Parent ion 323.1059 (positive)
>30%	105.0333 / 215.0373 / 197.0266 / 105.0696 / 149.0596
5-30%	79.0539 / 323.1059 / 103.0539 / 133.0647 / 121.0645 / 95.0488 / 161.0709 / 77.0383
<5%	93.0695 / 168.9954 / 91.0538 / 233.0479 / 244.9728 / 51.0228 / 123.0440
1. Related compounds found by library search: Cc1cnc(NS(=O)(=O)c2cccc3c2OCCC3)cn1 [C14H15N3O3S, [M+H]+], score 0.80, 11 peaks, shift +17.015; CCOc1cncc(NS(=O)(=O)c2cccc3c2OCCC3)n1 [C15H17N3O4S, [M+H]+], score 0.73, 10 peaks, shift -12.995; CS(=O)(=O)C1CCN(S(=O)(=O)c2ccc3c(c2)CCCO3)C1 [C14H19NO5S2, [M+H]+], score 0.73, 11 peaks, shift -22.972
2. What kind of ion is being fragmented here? [M+H]+
3. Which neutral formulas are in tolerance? C15H18N2O4S (-0.3 ppm), C18H14F4O (+1.7 ppm), C11H22F3O3PS (+2.1 ppm); 35 CHNOPSFCl formulas within 5 ppm
4. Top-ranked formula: C15H18N2O4S
5. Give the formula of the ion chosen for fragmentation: C15H19N2O4S+
6. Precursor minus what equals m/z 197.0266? C6H10N2O
7. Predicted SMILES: c1(C(C)C)cc(NS(=O)(=O)c2cccc3c2OCCC3)no1
8. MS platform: Orbitrap ID-X
9. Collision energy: merged NCE 20/30/60
